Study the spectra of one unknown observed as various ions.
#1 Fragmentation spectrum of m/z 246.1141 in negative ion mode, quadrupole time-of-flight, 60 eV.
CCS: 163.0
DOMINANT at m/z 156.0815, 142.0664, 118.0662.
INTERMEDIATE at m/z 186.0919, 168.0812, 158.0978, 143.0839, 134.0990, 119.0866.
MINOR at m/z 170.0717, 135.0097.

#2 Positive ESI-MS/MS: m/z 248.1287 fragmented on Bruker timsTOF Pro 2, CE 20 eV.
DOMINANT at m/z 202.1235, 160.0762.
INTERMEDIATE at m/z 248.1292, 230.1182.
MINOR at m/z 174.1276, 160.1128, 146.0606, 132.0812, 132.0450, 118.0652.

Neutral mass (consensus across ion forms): 247.1214 from 246.1141 as [M-H]-, 247.1214 from 248.1287 as [M+H]+
Write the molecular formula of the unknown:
C14H17NO3
Major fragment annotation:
from the [M-H]- precursor, 158.0978 C11H12N-; 156.0815 C11H10N-; 142.0664 C10H8N-; 134.0990 C9H12N-; 118.0662 C8H8N-
What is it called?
2-oxo-1-[4-(propan-2-yl)phenyl]pyrrolidine-3-carboxylic acid
Structure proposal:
CC(C)c1ccc(N2CCC(C(=O)O)C2=O)cc1
